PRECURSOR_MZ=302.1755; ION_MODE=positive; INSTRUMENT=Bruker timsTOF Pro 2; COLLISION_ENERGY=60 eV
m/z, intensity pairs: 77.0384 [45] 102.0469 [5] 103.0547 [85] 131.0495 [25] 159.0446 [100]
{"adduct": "[M+H]+", "formula": "C18H23NO3", "diagnostic_ions": "77.0384 = phenyl", "groups": "amide, alcohol, benzene ring, pyrrolidine, furan", "smiles": "CCCC1(CO)CCN(C(=O)c2c(C)oc3ccccc23)C1"}
